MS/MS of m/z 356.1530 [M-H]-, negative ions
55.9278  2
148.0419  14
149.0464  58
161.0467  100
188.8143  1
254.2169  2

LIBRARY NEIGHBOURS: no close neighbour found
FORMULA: C18H20FN5O2
SMILES: Cc1noc2ncnc(NCC(c3cccc(F)c3)N3CCOCC3)c12
INSTRUMENT: Bruker timsTOF Pro 2
COLLISION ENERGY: 40 eV
CCS: 191.9
